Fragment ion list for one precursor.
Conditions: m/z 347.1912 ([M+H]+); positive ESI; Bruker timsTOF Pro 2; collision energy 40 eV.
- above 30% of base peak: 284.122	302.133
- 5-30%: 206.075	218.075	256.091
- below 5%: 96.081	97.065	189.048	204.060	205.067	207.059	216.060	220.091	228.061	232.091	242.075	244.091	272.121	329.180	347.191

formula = C18H26N4OS
smiles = n1cnc2sc3c(c2c1N1CCCC(O)(CN(C)C)C1)CCCC3
